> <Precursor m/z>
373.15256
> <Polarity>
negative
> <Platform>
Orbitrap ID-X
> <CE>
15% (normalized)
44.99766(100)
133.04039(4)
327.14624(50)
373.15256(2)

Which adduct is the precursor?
[M+HCOO]-
Write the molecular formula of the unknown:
C17H20N4O3
Identify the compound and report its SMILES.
Cc1noc(C)c1CCC(=O)NCCn1cc(-c2ccco2)cn1
